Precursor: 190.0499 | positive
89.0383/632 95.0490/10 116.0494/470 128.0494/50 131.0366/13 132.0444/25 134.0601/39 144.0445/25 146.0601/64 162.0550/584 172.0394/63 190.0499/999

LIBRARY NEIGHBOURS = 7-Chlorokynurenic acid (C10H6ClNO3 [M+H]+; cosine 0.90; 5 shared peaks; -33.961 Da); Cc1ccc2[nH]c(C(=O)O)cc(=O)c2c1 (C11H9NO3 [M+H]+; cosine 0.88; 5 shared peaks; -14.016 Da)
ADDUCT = [M+H]+
NEUTRAL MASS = 189.0426
FORMULA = C10H7NO3
NEUTRAL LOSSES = H2O (water) to 172.0394, CO (carbon monoxide) to 162.0550, CO2 (carbon dioxide) to 146.0601
SMILES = O=C(O)c1ncc2ccccc2c1O
INSTRUMENT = Orbitrap ID-X
COLLISION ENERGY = stepped or merged NCE 20/45/60
